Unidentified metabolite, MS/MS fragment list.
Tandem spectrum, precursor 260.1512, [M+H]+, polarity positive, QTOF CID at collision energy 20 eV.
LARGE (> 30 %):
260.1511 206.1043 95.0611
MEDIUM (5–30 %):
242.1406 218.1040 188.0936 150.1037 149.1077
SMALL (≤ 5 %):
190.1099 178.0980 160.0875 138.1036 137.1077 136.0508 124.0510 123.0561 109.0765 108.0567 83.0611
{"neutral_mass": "259.1433", "formula": "C13H17N5O", "smiles": "Cc1cnn(CC(=O)Nc2cnn(CC3CC3)c2)c1"}
